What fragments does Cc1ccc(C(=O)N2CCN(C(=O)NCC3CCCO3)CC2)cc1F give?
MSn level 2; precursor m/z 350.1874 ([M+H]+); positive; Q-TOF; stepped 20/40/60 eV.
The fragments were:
FAINT [0-5%] | 83.030, 180.082
MODERATE [5-30%] | 350.188
INTENSE [30-100%] | 137.040, 223.125, 109.045
CCS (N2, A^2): 183.7
